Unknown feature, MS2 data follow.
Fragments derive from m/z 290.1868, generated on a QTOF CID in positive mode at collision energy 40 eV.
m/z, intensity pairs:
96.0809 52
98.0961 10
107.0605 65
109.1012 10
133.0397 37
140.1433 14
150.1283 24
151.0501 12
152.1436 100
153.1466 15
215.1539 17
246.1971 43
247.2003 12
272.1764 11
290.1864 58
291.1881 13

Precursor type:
[M+H]+
From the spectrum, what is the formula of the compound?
C16H23N3O2
In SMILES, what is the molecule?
CN1CCC(C2CCN(c3ncccc3C(=O)O)C2)CC1
